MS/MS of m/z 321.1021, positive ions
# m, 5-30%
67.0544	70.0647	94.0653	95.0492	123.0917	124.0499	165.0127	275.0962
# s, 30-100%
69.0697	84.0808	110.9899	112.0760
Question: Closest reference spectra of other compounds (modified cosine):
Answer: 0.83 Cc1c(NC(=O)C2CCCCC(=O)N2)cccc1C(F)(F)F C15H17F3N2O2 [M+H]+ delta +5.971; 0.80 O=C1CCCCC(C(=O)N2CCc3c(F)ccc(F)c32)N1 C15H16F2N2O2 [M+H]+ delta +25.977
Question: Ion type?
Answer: [M+H]+
Question: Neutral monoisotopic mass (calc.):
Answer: 320.0943
Question: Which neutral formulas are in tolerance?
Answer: C7H22ClN6O2PS (-0.9 ppm), C13H24Cl2F2S (+1.4 ppm), C14H16N4O3S (+1.6 ppm), C12H21N2O4PS (-3.6 ppm), C13H18ClF5O (-5.7 ppm); 73 CHNOPSFCl formulas within 10 ppm
Question: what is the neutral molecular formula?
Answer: C14H16N4O3S
Question: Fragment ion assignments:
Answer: 112.0760 C6H10NO+; 94.0653 C6H8N+; 84.0808 C5H10N+; 69.0697 C5H9+; 67.0544 C5H7+
Question: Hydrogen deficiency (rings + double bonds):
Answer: 9
Question: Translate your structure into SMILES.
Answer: O=C1CCCCC(C(=O)NCc2noc(-c3cccs3)n2)N1
Question: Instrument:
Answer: Bruker timsTOF Pro 2
Question: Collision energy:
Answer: 40 eV
Question: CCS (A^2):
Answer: 183.8
